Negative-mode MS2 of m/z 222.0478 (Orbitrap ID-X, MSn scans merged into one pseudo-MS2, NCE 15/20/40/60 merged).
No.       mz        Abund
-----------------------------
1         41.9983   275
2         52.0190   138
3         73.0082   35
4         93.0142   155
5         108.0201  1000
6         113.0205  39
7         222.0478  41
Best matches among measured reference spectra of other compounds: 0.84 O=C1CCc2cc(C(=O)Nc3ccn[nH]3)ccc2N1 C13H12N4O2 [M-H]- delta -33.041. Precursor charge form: [M-H]-. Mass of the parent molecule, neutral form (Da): 223.0557. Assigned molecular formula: C10H7F2N3O. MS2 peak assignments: 113.0205 C6H3F2-, 108.0201 C4H2N3O-, 93.0142 C6H2F-, 73.0082 C6H-, 52.0190 C3H2N-, 41.9983 CNO-. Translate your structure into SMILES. O=C(Nc1ccn[nH]1)c1c(F)cccc1F. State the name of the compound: CRAC intermediate 1.
